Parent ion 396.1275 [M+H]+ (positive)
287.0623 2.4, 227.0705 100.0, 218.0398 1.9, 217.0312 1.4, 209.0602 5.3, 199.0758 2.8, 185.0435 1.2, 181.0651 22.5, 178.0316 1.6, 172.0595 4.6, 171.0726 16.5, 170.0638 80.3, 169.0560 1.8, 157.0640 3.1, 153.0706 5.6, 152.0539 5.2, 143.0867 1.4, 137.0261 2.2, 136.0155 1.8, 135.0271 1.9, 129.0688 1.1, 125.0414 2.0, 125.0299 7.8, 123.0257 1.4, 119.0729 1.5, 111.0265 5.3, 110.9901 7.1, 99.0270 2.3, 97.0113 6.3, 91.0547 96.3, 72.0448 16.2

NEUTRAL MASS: 395.1191
CANDIDATE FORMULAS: C11H26FN3O7S2 (+1.5 ppm), C14H25F4NO3S2 (-2.5 ppm), C19H20ClF2N3O2 (-2.5 ppm), C22H21NO4S (+2.8 ppm), C13H27ClFNO7S (+5.4 ppm); 147 CHNOPSFCl formulas within 10 ppm
FORMULA: C22H21NO4S
PRECURSOR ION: C22H22NO4S+
FRAGMENTS: 227.0705 C14H11O3+, 170.0638 C8H12NOS+, 91.0547 C7H7+
DIAGNOSTIC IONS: 91.0547 = benzyl/tropylium
SMILES: O=C(c1cc(OCc2ccccc2)ccc1O)N1CCOC(c2ccsc2)C1
INSTRUMENT: Bruker timsTOF Pro 2
COLLISION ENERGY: 40 eV
CCS: 194.2
